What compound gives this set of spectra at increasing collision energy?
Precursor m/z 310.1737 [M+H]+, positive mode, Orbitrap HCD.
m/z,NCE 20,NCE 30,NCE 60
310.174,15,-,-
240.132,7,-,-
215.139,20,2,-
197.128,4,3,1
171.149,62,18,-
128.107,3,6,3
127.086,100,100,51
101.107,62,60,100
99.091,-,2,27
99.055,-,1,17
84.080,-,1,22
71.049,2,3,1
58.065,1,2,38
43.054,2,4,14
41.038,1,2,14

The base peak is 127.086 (C6H11N2O+) when the collision energy is low and 101.107 (C5H13N2+) when it is high.
1. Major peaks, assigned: 171.149 C9H19N2O+; 127.086 C6H11N2O+; 101.107 C5H13N2+; 99.091 C5H11N2+; 99.055 C4H7N2O+; 84.080 C5H10N+; 58.065 C3H8N+; 43.054 C3H7+
2. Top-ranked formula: C13H22F3N3O2
3. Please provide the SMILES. N(C(=O)N1CCCN(C(=O)C(C)C)CC1)C(C)C(F)(F)F
4. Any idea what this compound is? 4-(2-methylpropanoyl)-N-(1,1,1-trifluoropropan-2-yl)-1,4-diazepane-1-carboxamide
